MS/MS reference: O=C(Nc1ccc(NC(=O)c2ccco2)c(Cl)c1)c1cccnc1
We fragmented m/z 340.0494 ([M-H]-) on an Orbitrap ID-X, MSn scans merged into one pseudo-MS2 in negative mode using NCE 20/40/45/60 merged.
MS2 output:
# +++, >30%
340.0493, 272.0227, 225.0302
# ++, 5-30%
304.0724, 199.0511, 192.9807, 169.0406, 143.0613
